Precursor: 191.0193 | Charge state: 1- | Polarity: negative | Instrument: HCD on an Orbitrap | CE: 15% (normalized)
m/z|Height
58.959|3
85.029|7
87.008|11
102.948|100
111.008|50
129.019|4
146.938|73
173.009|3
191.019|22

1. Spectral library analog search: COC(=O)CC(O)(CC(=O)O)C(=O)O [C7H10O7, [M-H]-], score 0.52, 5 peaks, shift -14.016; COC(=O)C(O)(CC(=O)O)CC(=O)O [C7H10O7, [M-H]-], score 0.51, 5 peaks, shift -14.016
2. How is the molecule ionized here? [M-H]-
3. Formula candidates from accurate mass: C7H7ClF2N2 (0.0 ppm), C6H8O7 (-2.2 ppm), C5H3F3N4O (+3.5 ppm), C7H9FO3S (+4.9 ppm)
4. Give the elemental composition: C6H8O7
5. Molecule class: Tricarboxylic acids and derivatives
6. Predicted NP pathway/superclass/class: Fatty acids > Fatty Acids and Conjugates > Hydroxy fatty acids
7. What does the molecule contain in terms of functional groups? carboxylic acid, alcohol
8. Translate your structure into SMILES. O=C(O)CC(O)(CC(=O)O)C(=O)O
9. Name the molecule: citric acid
